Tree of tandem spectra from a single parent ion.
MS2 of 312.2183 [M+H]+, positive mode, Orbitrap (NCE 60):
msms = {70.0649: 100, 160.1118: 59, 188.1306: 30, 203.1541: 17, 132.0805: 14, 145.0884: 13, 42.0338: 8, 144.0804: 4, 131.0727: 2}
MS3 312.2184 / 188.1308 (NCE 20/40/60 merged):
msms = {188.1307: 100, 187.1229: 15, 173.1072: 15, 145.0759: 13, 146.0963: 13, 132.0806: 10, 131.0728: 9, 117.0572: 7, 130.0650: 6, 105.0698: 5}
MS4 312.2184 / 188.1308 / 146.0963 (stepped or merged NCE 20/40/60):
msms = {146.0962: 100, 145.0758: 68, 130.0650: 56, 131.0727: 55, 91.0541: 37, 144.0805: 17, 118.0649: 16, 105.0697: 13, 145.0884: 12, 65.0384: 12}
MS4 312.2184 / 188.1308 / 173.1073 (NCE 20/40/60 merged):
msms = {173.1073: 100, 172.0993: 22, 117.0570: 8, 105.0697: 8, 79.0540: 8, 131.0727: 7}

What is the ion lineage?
C18H26N5+, minus C6H10N3 gives C12H16N2+, minus C2H4N gives C10H12N+
C18H26N5+, minus C6H10N3 gives C12H16N2+, minus CH3 gives C11H13N2+
Formula: C18H25N5
Smiles: Cc1cccc(N2CCN(Cc3nnc4n3CCC4)CC2)c1C
